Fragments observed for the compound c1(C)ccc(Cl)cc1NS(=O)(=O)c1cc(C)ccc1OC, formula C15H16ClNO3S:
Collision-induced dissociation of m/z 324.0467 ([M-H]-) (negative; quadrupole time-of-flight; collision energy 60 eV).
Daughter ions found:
Strong [30-100%]: 122.0375
Medium [5-30%]: 140.0254 [C7H7ClN-] 192.0778 244.0489
Weak [0-5%]: 119.0498 [C8H7O-]
